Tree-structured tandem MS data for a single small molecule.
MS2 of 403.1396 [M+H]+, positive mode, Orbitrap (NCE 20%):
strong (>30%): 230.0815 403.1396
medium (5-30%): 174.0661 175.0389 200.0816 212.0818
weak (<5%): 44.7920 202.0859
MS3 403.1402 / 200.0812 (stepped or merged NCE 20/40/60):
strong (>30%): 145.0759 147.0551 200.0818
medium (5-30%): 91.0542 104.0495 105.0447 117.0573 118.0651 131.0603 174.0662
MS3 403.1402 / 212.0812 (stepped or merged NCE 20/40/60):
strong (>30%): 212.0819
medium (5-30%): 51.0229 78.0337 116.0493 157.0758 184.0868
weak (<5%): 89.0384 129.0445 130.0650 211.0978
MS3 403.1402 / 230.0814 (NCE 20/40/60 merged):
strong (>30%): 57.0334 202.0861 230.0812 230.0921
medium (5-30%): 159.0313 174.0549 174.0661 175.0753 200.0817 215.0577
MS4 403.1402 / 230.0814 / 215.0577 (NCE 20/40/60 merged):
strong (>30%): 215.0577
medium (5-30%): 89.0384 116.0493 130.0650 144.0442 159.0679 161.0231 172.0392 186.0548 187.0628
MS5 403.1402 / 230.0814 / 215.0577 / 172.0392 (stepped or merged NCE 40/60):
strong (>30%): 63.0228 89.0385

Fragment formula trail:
C22H19N4O4+, minus C11H9NO3 gives C11H10N3O+
C22H19N4O4+, minus C10H9NO3 gives C12H10N3O+
C22H19N4O4+, minus C9H7N3O gives C13H12NO3+, minus CH3 gives C12H9NO3+, minus C2H3O gives C10H6NO2+
What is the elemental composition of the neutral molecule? C22H18N4O4
Proposed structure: COc1cccc2cc(C(=O)N3CC(n4nc(-c5ccncc5)ccc4=O)C3)oc12
